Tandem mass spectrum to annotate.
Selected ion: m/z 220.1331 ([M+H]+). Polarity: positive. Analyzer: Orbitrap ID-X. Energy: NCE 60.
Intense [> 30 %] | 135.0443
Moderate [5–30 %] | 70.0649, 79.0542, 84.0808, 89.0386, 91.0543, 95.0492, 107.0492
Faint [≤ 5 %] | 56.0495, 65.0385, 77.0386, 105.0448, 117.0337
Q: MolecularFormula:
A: C13H17NO2
Q: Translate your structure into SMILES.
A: O=C(O)c1cccc(CN2CCCCC2)c1
